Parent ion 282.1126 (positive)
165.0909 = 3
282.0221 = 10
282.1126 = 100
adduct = [M+H]+
formula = C17H15NO3
rdbe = 11
smiles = O=c1cc(N2CCOCC2)oc2c1ccc1ccccc12
instrument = Orbitrap ID-X
collision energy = NCE 20%
